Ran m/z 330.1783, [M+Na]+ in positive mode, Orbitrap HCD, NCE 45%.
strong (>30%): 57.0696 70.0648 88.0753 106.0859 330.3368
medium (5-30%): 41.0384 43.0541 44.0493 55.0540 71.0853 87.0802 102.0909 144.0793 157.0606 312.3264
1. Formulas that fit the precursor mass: C16H25N3O3 (-1.7 ppm), C10H26N7O2P (+1.7 ppm), C16H28ClF2N (+4.1 ppm); 7 CHNOPSFCl formulas within 5 ppm
2. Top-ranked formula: C16H25N3O3
3. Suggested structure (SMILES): COCC(C)(C)C(=O)N1CCCC(c2noc(C3CC3)n2)C1
